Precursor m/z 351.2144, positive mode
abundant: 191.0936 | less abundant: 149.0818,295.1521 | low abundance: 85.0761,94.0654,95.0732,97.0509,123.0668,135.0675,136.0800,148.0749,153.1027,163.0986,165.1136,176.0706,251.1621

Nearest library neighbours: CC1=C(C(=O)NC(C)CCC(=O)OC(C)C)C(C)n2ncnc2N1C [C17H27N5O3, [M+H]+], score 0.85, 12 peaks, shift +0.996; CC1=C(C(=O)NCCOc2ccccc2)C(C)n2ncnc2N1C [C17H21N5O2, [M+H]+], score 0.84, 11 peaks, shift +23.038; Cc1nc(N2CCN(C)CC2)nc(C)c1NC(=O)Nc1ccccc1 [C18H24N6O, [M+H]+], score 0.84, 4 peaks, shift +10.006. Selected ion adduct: [M+H]+. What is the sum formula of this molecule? C16H26N6O3. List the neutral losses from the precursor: C4H8 (butene) to 295.1521. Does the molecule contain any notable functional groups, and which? amide, carbamate. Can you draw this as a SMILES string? CC1=C(C(=O)NCCNC(=O)OC(C)(C)C)C(C)n2ncnc2N1C. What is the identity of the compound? tert-butyl N-[2-({4,5,7-trimethyl-4H,7H-[1,2,4]triazolo[1,5-a]pyrimidin-6-yl}formamido)ethyl]carbamate. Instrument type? Bruker timsTOF Pro 2. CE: stepped 20/40/60 eV. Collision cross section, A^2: 189.5.
